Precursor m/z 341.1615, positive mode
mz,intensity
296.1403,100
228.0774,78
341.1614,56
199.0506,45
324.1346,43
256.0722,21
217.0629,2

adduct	[M+H]+
candidate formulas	C18H20N4O3 (+2.0 ppm), C9H25N8O2PS (-4.9 ppm), C13H29ClN4S2 (+5.9 ppm), C8H21ClF4N8 (+8.3 ppm); 50 CHNOPSFCl formulas within 10 ppm
formula	C18H20N4O3
precursor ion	C18H21N4O3+
fragments	296.1403 C17H18N3O2+; 228.0774 C12H10N3O2+; 199.0506 C11H7N2O2+
smiles	c1cccc(-n2nc(C(=O)N(CC(N)=O)C3CCCC3)ccc2=O)c1
instrument	Bruker timsTOF Pro 2
collision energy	20 eV
ccs	261.0
